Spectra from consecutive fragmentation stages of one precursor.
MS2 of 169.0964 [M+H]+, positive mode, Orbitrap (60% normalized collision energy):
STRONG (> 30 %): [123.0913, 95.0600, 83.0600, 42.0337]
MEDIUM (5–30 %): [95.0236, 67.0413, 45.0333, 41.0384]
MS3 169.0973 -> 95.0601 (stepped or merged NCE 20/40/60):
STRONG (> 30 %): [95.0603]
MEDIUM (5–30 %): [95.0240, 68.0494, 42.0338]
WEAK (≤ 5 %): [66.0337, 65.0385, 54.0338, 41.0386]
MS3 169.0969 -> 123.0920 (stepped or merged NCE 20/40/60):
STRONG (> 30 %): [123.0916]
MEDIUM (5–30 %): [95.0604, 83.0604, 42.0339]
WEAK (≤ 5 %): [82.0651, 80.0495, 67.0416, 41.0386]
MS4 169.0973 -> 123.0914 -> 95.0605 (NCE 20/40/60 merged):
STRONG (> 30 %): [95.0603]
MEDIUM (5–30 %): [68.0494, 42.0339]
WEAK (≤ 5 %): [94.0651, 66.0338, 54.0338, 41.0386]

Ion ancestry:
C8H13N2O2+ -(C3H6O2)-> C5H7N2+
C8H13N2O2+ -(CH2O2)-> C7H11N2+ -(C2H4)-> C5H7N2+
- Formula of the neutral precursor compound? C8H12N2O2
- Structure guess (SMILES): CCC(C(=O)O)n1nccc1C
